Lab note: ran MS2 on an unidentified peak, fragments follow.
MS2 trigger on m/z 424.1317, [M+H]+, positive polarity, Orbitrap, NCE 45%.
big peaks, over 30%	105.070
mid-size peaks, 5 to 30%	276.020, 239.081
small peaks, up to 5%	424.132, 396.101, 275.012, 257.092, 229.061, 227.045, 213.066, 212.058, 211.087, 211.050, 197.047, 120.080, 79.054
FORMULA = C22H21N3O4S
SMILES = CCN1C(=O)c2cc(S(=O)(=O)NCc3cccc(C)c3)ccc2Oc2cccnc21
